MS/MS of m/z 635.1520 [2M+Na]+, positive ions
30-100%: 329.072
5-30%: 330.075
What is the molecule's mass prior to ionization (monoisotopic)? 306.0816. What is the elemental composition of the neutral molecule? C15H12F2N2O3. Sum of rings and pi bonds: 10. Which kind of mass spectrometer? Bruker timsTOF Pro 2. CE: 20 eV. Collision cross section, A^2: 229.3.
